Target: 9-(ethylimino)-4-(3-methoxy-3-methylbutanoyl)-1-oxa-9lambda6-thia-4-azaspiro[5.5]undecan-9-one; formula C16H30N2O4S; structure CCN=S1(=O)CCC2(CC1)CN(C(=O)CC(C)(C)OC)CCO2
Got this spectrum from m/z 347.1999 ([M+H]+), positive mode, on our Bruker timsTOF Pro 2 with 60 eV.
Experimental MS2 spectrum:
S, 30-100% at m/z 98.061 [C5H8NO+] / 108.081 [C7H10N+] / 110.061 [C6H8NO+] / 112.077 [C6H10NO+] / 126.092 [C7H12NO+].
M, 5-30% at m/z 73.066 [C4H9O+] / 77.039 [C6H5+] / 79.055 [C6H7+] / 80.050 [C5H6N+] / 82.066 [C5H8N+] / 83.050 [C5H7O+] / 94.066 [C6H8N+] / 96.081 [C6H10N+] / 99.027 / 110.097 [C7H12N+] / 122.097 [C8H12N+] / 124.076 [C7H10NO+] / 138.091 [C8H12NO+] / 140.108 [C8H14NO+] / 150.092 [C9H12NO+].
CCS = 179.5
